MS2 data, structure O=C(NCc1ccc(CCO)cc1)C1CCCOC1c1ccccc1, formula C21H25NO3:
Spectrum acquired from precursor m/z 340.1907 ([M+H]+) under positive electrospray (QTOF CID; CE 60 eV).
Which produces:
# Peak m/z|Abundance
77.0398|11
79.0552|14
91.0551|36
103.0551|13
105.0706|100
115.0552|20
117.0706|66
128.0623|3
129.0709|3
130.0789|6
135.0817|6
145.1019|4
CCS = 188.7
